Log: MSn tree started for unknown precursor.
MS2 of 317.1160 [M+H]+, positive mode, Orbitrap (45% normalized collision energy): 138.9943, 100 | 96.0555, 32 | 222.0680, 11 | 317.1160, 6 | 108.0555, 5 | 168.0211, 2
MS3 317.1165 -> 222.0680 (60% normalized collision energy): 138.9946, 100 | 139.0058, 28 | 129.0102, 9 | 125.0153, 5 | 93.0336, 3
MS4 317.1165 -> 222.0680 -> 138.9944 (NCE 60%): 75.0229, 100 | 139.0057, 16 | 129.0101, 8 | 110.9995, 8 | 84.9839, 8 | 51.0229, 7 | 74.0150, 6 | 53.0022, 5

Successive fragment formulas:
C16H18ClN4O+ -(C4H5N3)-> C12H13ClNO+ -(C5H9N)-> C7H4ClO+
{"formula": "C16H17ClN4O", "smiles": "O=C(c1ccccc1Cl)N1CCC(Nc2ccncn2)CC1"}
